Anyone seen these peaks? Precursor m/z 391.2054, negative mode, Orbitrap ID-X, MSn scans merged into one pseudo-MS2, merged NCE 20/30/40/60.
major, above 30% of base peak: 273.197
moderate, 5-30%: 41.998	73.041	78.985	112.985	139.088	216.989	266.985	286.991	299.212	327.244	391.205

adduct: [M-H]-
formula: C21H32N2O3S
fragments: 327.244 C21H31N2O-; 299.212 C19H27N2O-; 273.197 C17H25N2O-; 139.088 C7H11N2O-; 78.985 CH3O2S-; 73.041 C2H5N2O-; 41.998 CNO-
smiles: CC(C)(C)c1ccc(C2(NC(=O)CN3CCS(=O)(=O)CC3)CCCC2)cc1
